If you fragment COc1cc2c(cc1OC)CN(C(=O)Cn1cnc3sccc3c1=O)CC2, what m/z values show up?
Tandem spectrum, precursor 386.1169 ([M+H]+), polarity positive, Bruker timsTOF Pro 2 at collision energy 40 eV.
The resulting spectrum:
135.002:23 138.001:18 160.075:5 161.083:16 162.091:7 165.012:100 165.091:10 167.027:9 175.100:9 176.070:12 177.085:19 192.103:80 193.007:36 194.118:11 206.118:23 234.114:9
